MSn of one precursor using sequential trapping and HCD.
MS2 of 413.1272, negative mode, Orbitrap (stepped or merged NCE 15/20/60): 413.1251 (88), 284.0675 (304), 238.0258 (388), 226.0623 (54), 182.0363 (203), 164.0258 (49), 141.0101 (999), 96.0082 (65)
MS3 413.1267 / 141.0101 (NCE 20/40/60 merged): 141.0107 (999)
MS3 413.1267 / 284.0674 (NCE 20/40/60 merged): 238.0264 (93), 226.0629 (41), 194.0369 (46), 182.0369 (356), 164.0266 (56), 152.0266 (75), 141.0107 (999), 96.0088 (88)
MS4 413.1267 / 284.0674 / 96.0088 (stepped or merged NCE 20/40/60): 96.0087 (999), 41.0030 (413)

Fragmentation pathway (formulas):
C22H22ClN2O4-, minus C9H7N gives C13H15ClNO4-
Adduct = [M-H]-
Formula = C22H23ClN2O4
Smiles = CCOC(=O)C(Cc1c[nH]c2ccccc12)NC(=O)COc1ccc(Cl)c(C)c1
